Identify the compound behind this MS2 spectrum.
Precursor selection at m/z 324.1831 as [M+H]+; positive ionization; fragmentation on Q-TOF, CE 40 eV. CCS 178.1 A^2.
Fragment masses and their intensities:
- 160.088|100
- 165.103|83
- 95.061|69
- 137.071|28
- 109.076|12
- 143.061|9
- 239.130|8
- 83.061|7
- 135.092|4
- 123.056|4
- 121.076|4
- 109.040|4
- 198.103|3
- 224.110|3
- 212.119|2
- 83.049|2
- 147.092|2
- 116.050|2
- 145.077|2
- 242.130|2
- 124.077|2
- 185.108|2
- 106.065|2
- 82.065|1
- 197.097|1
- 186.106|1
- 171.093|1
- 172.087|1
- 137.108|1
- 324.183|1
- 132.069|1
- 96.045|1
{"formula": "C18H21N5O", "groups": "aniline nitrogen, benzene ring, pyrazole, pyrimidine", "smiles": "Cc1cccc2c(NC3CCCOC3c3cnn(C)c3)ncnc12"}
